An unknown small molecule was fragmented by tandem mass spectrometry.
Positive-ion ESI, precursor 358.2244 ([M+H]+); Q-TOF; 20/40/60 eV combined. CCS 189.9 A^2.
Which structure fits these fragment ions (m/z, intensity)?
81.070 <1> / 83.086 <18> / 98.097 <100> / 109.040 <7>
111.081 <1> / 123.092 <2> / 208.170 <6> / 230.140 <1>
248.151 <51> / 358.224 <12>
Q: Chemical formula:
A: C19H27N5O2
Q: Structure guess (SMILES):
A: Cn1cc(-c2nc(C3CCCCCN3C(=O)C3CCCCC3)no2)cn1
